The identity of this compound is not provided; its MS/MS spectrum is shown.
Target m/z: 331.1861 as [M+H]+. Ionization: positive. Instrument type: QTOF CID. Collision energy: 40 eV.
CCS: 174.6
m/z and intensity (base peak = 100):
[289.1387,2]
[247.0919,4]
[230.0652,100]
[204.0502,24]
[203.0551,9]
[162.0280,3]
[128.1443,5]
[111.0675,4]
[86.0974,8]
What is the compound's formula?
C14H21F3N6
2D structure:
CC(C)N(CCNc1cc(C(F)(F)F)nc2ncnn12)C(C)C
What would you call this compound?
N-{2-[bis(propan-2-yl)amino]ethyl}-5-(trifluoromethyl)-[1,2,4]triazolo[1,5-a]pyrimidin-7-amine
